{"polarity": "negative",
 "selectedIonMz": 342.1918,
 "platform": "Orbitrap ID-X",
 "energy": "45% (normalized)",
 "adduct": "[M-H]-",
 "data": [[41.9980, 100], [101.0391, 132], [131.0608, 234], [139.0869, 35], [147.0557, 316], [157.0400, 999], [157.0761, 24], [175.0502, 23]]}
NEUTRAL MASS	343.2008
FORMULA	C18H25N5O2
FRAGMENTS	157.0400 C9H5N2O-, 147.0557 C8H7N2O-, 139.0869 C7H11N2O-, 131.0608 C8H7N2-, 41.9980 CNO-
SMILES	CC1(C)CN(C(=O)N(C)C)CCN1C(=O)Cc1[nH]nc2ccccc12
